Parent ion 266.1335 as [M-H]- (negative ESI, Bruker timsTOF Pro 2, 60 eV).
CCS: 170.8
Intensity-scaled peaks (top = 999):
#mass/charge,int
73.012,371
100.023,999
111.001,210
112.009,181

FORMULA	C13H21N3OS
SMILES	Cc1nc(C)c(NC(=O)NCC2(C)CCCC2)s1
NAME	3-(2,4-dimethyl-1,3-thiazol-5-yl)-1-[(1-methylcyclopentyl)methyl]urea
